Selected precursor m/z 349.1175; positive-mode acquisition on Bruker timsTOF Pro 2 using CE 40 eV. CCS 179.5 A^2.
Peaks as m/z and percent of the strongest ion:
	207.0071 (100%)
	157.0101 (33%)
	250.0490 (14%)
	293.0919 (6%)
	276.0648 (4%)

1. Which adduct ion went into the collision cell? [M+H]+
2. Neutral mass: 348.1097
3. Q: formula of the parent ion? C15H17F4N2O3+
4. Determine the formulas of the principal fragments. 293.0919 C12H13F4N2O2+, 250.0490 C10H8F4NO2+, 157.0101 C7H3F2O2+
5. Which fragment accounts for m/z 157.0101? C7H3F2O2+
6. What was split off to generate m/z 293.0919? C3H4O
7. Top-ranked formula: C15H16F4N2O3
8. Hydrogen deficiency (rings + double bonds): 7
9. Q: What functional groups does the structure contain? amide; benzene ring; piperazine; aryl fluoride
10. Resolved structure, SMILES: Fc1cc(OC(F)F)cc(F)c1C(=O)N1CCN(C(=O)CC)CC1
